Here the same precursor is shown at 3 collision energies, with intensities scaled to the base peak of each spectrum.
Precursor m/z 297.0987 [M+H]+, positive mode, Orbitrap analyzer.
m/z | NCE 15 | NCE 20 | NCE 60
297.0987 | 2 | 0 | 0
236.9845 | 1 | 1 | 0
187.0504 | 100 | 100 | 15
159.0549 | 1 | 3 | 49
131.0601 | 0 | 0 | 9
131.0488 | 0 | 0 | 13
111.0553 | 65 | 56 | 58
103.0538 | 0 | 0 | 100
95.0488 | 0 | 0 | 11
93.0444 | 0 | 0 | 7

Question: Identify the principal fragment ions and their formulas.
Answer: 187.0504 C10H7N2O2+; 159.0549 C9H7N2O+; 111.0553 C5H7N2O+
Question: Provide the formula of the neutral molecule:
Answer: C15H12N4O3
Question: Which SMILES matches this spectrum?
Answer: O=C(Cc1n[nH]c(=O)c2ccccc12)Nc1ccc[nH]c1=O
